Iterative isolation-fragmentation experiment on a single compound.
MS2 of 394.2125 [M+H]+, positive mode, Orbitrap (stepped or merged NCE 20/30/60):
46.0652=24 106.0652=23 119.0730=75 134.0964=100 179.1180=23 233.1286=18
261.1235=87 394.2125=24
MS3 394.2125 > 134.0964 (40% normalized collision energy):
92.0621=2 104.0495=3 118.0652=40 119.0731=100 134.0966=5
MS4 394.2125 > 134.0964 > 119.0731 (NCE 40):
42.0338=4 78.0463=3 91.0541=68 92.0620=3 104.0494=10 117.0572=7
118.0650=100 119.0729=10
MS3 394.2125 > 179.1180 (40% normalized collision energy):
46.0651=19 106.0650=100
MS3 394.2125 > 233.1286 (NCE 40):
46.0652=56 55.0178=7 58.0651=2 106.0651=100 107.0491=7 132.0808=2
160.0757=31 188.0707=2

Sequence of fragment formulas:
C23H28N3O3+ -(C14H16N2O3)-> C9H12N+ -(CH3)-> C8H9N+
C23H28N3O3+ -(C13H13NO2)-> C10H15N2O+
C23H28N3O3+ -(C10H11NO)-> C13H17N2O2+
FORMULA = C23H27N3O3
NAME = N-{4-[(dimethylcarbamoyl)methyl]phenyl}-1-(2-ethylphenyl)-5-oxopyrrolidine-3-carboxamide
SMILES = c1(N2CC(C(=O)Nc3ccc(CC(=O)N(C)C)cc3)CC2=O)ccccc1CC
